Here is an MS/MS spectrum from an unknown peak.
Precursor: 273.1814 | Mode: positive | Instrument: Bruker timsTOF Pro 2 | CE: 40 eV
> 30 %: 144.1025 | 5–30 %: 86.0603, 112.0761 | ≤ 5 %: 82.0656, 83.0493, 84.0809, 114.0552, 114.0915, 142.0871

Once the [M+H]+ adduct is accounted for, M = 273.1814 - 1.0073 = 272.1741 Da.
Candidates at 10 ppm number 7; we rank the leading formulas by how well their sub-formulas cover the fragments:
C13H24N2O4 +1.9 ppm, 100%
C11H21FN6O -7.2 ppm, 24%
C14H20N6 -3.0 ppm, 4%
C14H25FN2S +6.9 ppm, 4%
C13H25ClN4 -9.7 ppm, 4%
Peak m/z 142.0871 is consistent with C7H12NO2+, a subformula of C13H24N2O4 but not of C11H21FN6O.
Highest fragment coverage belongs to C13H24N2O4, which deviates by +1.9 ppm and has RDBE 3.
Fragment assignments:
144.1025 C7H14NO2+, loss of C6H11NO2
112.0761 C6H10NO+, loss of C7H15NO3
86.0603 C4H8NO+, loss of C9H17NO3
84.0809 C5H10N+, loss of C8H15NO4
Answer: 3-[(2S,4R)-2-(hydroxymethyl)-4-methoxypyrrolidin-1-yl]-1-(morpholin-4-yl)propan-1-one; C13H24N2O4; COC1CC(CO)N(CCC(=O)N2CCOCC2)C1
